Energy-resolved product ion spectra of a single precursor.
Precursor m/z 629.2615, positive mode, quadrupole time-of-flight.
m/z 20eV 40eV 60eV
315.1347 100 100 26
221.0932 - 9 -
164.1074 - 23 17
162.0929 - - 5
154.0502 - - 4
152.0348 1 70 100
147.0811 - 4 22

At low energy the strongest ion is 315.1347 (C17H19N2O4+), but at high energy 152.0348 (C7H6NO3+) outgrows it.
1. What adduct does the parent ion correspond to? [2M+H]+
2. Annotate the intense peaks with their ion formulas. 315.1347 C17H19N2O4+, 164.1074 C10H14NO+, 152.0348 C7H6NO3+, 147.0811 C10H11O+
3. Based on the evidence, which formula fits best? C17H18N2O4
4. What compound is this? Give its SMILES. c1cc(C2CCCN2C(=O)c2c[nH]c(=O)cc2OC)ccc1O
